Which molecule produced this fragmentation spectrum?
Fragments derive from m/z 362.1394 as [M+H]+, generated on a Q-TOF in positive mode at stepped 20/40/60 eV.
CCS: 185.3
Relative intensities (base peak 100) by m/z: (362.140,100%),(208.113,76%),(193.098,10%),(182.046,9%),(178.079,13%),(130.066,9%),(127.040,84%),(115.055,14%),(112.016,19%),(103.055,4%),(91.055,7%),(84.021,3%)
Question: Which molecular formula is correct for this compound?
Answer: C22H19NO4
Question: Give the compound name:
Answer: 5-methoxy-2-[(1R)-1-phenyl-1,2,3,4-tetrahydroisoquinoline-2-carbonyl]-4H-pyran-4-one
Question: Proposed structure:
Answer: N1(C(=O)c2cc(=O)c(OC)co2)CCc2ccccc2C1c1ccccc1
